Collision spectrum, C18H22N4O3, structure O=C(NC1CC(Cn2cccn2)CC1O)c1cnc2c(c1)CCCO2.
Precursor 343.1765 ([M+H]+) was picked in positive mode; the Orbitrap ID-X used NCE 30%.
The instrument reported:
strong (>30%): 162.0549 [C9H8NO2+] 69.0447 [C3H5N2+]
medium (5-30%): 325.1658 [C18H21N4O2+] 179.0817 [C9H11N2O2+] 147.0917 [C9H11N2+] 79.0542 [C6H7+]
weak (<5%): 343.1762 [C18H23N4O3+]
